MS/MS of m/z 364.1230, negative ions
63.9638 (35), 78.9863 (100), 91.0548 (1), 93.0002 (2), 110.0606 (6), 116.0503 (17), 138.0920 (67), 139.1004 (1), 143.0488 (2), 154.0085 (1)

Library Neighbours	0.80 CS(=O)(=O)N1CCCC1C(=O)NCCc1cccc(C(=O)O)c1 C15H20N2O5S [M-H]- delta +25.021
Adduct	[M-H]-
Candidate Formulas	C17H21FN3O3P (-0.5 ppm), C10H25ClFN5O4S (+0.8 ppm), C18H23NO5S (+1.6 ppm), C16H25F2NO2S2 (+2.2 ppm), C8H22ClF2N9OS (-6.0 ppm); 86 CHNOPSFCl formulas within 10 ppm
Formula	C18H23NO5S
Rdbe	8
Groups	carboxylic acid; amide; sulfone; benzene ring
Smiles	CS(=O)(=O)Cc1ccccc1CNC(=O)C1(C(=O)O)CC2(CCC2)C1
Instrument	Bruker timsTOF Pro 2
Collision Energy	60 eV
Ccs	187.4
